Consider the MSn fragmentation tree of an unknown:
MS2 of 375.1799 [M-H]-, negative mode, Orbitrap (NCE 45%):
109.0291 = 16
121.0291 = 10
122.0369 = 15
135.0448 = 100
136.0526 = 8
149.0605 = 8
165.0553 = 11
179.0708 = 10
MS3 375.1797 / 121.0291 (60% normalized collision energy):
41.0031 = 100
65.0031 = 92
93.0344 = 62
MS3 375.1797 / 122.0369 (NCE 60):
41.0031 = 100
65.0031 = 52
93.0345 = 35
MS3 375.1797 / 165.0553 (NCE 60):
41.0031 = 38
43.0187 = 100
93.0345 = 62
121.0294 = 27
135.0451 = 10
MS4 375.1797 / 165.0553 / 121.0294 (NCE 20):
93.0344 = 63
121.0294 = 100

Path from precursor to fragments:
C21H27O6-, minus C14H22O4 gives C7H5O2-
C21H27O6-, minus C14H21O4 gives C7H6O2-
C21H27O6-, minus C12H18O3 gives C9H9O3-, minus C2H4O gives C7H5O2-
- Based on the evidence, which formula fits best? C21H28O6
- Name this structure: 1,7-bis(4-hydroxy-3-methoxyphenyl)heptane-3,5-diol
- SMILES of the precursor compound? COc1cc(CCC(O)CC(O)CCc2ccc(O)c(OC)c2)ccc1O
